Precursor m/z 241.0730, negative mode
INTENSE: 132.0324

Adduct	[M-H]-
Neutral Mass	242.0804
Formula	C12H10N4O2
Fragments	132.0324 C7H4N2O-
Groups	phenol, benzene ring, pyrazole
Name	4-[5-(1-methyl-1H-pyrazol-4-yl)-1,2,4-oxadiazol-3-yl]phenol
Smiles	Cn1cc(-c2nc(-c3ccc(O)cc3)no2)cn1
Instrument	Bruker timsTOF Pro 2
Collision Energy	40 eV
Ccs	159.3
